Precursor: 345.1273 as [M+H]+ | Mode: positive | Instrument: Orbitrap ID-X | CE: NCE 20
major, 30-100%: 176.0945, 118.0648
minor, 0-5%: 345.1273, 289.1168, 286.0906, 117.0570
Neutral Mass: 344.1195
Candidate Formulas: C16H14F2N6O (+0.9 ppm), C18H20N2O3S (+1.6 ppm), C10H16N8O6 (+2.2 ppm), C13H15F3N6O2 (-2.4 ppm), C15H19ClF2N4O (-4.4 ppm); 40 CHNOPSFCl formulas within 5 ppm
Formula: C18H20N2O3S
Fragments: 176.0945 C10H12N2O+, 118.0648 C8H8N+
Groups: amide, aniline nitrogen, sulfonamide, benzene ring
Smiles: CNC(=O)C1Cc2ccccc2N1S(=O)(=O)c1ccc(C)cc1C
